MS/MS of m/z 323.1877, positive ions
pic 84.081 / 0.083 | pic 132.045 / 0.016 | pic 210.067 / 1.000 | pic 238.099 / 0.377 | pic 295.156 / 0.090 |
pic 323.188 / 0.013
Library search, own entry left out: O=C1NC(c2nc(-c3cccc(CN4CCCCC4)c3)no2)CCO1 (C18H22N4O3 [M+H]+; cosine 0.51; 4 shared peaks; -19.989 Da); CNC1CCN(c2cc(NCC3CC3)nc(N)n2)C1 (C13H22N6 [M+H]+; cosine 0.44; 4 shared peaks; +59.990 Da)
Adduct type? [M+H]+
Empirical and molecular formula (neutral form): C19H22N4O
Fragment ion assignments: 295.156 C17H19N4O+, 238.099 C14H12N3O+, 210.067 C12H8N3O+, 84.081 C5H10N+
2D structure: N#CC1(c2nc(-c3cccc(CN4CCCCC4)c3)no2)CCC1
Which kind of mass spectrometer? Bruker timsTOF Pro 2
CE: 40 eV
Collision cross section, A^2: 189.4
